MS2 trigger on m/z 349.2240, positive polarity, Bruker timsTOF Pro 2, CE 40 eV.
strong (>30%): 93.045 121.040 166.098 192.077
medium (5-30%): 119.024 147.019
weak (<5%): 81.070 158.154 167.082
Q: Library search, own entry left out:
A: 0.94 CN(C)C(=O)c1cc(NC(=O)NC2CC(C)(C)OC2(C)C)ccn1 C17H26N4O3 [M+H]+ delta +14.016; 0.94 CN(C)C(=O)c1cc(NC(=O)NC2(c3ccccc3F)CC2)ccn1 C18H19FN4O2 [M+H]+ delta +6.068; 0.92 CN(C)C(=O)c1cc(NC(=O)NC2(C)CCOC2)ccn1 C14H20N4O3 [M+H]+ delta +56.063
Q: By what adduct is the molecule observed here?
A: [M+H]+
Q: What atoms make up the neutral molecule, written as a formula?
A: C18H28N4O3
Q: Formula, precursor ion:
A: C18H29N4O3+
Q: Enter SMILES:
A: CC(C)C1OCCCC1CNC(=O)Nc1ccnc(C(=O)N(C)C)c1
